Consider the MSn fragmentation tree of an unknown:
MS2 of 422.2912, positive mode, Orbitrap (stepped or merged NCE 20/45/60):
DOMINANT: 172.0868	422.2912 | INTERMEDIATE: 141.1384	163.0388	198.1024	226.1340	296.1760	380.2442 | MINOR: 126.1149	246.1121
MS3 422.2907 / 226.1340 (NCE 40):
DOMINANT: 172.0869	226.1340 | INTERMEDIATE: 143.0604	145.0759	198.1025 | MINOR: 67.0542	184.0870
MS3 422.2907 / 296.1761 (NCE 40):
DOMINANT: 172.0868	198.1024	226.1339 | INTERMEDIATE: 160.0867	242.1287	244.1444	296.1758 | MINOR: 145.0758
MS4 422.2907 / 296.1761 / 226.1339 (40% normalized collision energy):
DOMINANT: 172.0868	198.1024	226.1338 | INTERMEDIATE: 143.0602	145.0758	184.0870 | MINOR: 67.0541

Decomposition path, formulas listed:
C25H36N5O+, minus C11H20N2O gives C14H16N3+
C25H36N5O+, minus C7H14N2 gives C18H22N3O+, minus C4H6O gives C14H16N3+
Question: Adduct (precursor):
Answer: [M+H]+
Question: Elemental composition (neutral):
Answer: C25H35N5O
Question: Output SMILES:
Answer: Cc1nnc(N2CCC(OCC#CCN3CCN(C(C)C)CC3)CC2)c2ccccc12
